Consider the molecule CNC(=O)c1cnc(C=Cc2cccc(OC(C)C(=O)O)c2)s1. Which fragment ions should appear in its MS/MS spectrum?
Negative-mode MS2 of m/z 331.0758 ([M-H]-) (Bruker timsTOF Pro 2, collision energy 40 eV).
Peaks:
(144.046;304); (168.045;391); (174.015;98); (175.022;999); (202.034;919); (259.055;593)
